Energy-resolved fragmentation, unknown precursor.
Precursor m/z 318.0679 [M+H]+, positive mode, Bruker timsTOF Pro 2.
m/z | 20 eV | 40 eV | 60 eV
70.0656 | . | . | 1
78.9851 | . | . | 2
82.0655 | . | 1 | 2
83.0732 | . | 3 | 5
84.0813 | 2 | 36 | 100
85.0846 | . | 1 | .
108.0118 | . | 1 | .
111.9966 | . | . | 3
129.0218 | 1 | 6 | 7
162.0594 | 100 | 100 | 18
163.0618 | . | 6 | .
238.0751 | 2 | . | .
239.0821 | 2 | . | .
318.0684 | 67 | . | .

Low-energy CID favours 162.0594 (C6H12NO2S+), whereas high-energy CID favours 84.0813 (C5H10N+).
1. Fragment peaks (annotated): 162.0594 C6H12NO2S+; 84.0813 C5H10N+
2. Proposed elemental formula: C12H16ClN3O3S
3. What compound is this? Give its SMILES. CS(=O)(=O)N1CCCCC1C(=O)Nc1ccc(Cl)cn1
